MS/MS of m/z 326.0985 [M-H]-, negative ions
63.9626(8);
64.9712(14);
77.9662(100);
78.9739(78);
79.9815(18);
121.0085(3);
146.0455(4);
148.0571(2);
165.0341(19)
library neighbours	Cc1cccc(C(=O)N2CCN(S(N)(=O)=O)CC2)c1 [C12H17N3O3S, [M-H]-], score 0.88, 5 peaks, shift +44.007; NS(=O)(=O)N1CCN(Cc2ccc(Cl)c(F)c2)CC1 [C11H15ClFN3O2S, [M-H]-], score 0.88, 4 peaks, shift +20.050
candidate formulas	C12H12F3N7O (+0.7 ppm), C14H18FN3O3S (+1.5 ppm), C10H17N9S2 (+2.9 ppm); 56 CHNOPSFCl formulas within 10 ppm
formula	C14H18FN3O3S
precursor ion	C14H17FN3O3S-
smiles	C(Cc1c[nH]c2cc(F)ccc12)NS(=O)(=O)N1CCOCC1
name	N-[2-(6-fluoro-1H-indol-3-yl)ethyl]morpholine-4-sulfonamide
instrument	Bruker timsTOF Pro 2
collision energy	60 eV
ccs	164.8
